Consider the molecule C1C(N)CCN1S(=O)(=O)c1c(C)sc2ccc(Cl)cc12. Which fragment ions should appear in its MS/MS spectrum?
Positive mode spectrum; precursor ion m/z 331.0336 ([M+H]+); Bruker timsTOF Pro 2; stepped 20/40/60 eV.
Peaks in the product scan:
BIG PEAKS (over 30%): 149.038 / 180.988 / 196.983 / 244.950 / 331.034 | MID-SIZE PEAKS (5 to 30%): 83.061 / 125.016 / 134.019 / 145.011 / 146.019
Collision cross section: 176.8
